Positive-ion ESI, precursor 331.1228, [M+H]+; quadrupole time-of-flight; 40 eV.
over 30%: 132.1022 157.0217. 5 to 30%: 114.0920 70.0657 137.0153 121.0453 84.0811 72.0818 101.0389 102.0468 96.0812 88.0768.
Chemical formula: C15H20ClFN2O3. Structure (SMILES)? CC1CN(C(=O)NC(C)c2c(F)cccc2Cl)CC(CO)O1.
